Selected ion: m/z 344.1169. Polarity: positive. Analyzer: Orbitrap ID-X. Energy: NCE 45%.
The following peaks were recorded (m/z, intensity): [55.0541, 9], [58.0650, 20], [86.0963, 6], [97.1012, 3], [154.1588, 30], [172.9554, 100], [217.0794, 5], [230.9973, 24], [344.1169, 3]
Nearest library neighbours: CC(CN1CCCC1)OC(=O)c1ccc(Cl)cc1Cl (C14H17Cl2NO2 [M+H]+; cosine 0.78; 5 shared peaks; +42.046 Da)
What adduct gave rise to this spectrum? [M+H]+
Candidate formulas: C13H15F2N5O4 (+1.2 ppm), C8H19ClFN9OS (-2.8 ppm), C17H23Cl2NO2 (-2.8 ppm), C12H20ClF2N3O4 (-4.1 ppm); 33 CHNOPSFCl formulas within 5 ppm
From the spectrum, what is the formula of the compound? C17H23Cl2NO2
Precursor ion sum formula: C17H24Cl2NO2+
Major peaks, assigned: 230.9973 C10H9Cl2O2+, 172.9554 C7H3Cl2O+, 154.1588 C10H20N+, 86.0963 C5H12N+, 58.0650 C3H8N+, 55.0541 C4H7+
Output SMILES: CC(CN1C(C)CCCC1C)OC(=O)c1ccc(Cl)cc1Cl
